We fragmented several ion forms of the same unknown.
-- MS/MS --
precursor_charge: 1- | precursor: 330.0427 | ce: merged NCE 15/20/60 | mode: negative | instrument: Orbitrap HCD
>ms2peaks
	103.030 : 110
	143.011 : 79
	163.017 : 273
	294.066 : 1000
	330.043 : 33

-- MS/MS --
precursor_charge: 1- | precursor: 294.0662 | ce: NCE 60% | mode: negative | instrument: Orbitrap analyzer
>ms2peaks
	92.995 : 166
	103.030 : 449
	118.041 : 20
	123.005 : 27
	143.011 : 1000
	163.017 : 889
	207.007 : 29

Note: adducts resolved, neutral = 295.0733 from 330.0427 as [M+Cl]-; 295.0735 from 294.0662 as [M-H]-.
Proposed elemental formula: C14H9F4N3. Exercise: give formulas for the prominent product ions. from the [M-H]- precursor, 163.017 C7H3F4-, 143.011 C7H2F3-, 103.030 C6H3N2-. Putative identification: 5-({[3-fluoro-5-(trifluoromethyl)phenyl]methyl}amino)pyridine-2-carbonitrile. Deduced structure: N#Cc1ccc(NCc2cc(F)cc(C(F)(F)F)c2)cn1.
